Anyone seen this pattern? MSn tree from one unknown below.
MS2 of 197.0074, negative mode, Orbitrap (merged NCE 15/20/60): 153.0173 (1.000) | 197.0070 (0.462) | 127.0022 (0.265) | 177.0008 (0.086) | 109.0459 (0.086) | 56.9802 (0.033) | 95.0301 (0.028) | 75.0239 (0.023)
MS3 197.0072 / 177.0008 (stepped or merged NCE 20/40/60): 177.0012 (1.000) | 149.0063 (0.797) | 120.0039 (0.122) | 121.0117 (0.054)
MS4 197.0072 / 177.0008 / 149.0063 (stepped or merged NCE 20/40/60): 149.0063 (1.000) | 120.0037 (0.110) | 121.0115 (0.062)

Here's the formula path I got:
C9H6FO2S-, minus FH gives C9H5O2S-, minus CO gives C8H5OS-
What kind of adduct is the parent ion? [M-H]-
What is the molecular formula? C9H7FO2S
Annotated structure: O=C(O)C1Cc2c(F)cccc2S1
